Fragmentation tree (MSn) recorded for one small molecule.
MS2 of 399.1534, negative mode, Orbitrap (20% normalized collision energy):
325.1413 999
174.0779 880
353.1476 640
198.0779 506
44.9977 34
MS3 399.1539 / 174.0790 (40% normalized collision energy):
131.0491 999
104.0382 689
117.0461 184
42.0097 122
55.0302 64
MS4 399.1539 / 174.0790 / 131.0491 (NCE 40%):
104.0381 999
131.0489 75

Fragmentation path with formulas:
C17H19N8O4-, minus C9H11N3O4 gives C8H8N5-, minus CH3N2 gives C7H5N3-
ADDUCT: [M+HCOO]-
FORMULA: C16H18N8O2
SMILES: Cn1nnnc1-c1cccc(NC(=O)c2cn(CC3(C)COC3)nn2)c1
